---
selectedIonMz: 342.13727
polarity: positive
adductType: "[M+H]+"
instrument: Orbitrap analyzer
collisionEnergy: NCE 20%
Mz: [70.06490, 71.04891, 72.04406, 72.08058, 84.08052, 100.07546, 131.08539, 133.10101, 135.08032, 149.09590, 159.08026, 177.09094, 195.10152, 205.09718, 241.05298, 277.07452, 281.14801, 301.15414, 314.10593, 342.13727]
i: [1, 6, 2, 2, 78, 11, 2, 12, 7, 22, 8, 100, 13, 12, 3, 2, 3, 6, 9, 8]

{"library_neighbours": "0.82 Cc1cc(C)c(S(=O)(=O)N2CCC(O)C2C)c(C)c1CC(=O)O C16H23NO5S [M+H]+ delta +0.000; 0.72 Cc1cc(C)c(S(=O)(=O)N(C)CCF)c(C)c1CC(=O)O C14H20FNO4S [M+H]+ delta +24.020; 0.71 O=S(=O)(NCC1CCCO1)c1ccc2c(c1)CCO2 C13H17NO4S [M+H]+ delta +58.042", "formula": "C16H23NO5S", "rdbe": "6", "smiles": "Cc1cc(C)c(S(=O)(=O)N(C)C2CCOC2)c(C)c1CC(=O)O", "name": "2-{2,4,6-trimethyl-3-[methyl(oxolan-3-yl)sulfamoyl]phenyl}acetic acid"}
